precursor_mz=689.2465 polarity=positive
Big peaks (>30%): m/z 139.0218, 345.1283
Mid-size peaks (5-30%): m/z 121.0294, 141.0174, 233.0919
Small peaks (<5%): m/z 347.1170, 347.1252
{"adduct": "[2M+H]+", "formula": "C18H20N2O3S", "precursor_ion": "C36H41N4O6S2+", "fragments": "233.0919 C12H13N2O3+; 139.0218 C7H7OS+; 121.0294 C7H5O2+", "smiles": "CCc1ccc(C(=O)N2CCN(C(=O)c3cccc(O)c3)CC2)s1", "name": "3-[4-(5-ethylthiophene-2-carbonyl)piperazine-1-carbonyl]phenol", "instrument": "Bruker timsTOF Pro 2", "collision_energy": "40 eV", "ccs": "243.8"}
